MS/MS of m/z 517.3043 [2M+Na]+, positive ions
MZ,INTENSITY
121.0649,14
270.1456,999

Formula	C15H21NO2
Fragments	270.1456 C15H21NNaO2+
Smiles	CCCOc1ccc(CNC(=O)C2CC2)c(C)c1
Instrument	Bruker timsTOF Pro 2
Collision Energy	stepped 20/40/60 eV
Ccs	221.5
